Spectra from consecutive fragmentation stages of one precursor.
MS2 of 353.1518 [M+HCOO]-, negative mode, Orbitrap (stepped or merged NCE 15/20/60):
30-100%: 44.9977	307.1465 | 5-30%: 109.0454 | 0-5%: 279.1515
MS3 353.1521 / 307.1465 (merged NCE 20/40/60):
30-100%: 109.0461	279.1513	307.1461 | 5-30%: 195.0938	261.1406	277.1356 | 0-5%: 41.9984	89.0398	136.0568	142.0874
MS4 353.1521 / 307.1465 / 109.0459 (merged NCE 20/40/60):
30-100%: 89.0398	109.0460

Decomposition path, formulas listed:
C17H22FN2O5-, minus CH2O2 gives C16H20FN2O3-, minus C9H14N2O3 gives C7H6F-
formula	C16H21FN2O3
smiles	Cc1ccc(CNC(=O)CN2CCCCC(O)C2=O)cc1F
